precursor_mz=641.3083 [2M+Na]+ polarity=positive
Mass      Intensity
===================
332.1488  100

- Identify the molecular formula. C17H19N5O
- Instrument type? Bruker timsTOF Pro 2
- CE: 20 eV
- Collision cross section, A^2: 248.6
